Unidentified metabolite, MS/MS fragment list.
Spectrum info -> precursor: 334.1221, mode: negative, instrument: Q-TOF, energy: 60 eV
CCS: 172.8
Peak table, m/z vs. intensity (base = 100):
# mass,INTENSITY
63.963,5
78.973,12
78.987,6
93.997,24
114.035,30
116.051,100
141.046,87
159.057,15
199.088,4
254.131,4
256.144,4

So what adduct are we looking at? [M-H]-
Formula: C16H21N3O3S
Which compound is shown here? N-[(1-methanesulfonylpiperidin-4-yl)methyl]-1H-indole-7-carboxamide
Report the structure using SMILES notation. CS(=O)(=O)N1CCC(CNC(=O)c2cccc3cc[nH]c23)CC1
